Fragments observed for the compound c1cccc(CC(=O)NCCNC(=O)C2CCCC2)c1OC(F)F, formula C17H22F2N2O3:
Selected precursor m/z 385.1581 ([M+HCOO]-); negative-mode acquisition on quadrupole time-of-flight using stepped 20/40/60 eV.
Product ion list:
339.152(999);
299.140(131);
289.155(975);
271.145(146);
181.098(73);
160.040(66);
133.030(161);
107.050(328)
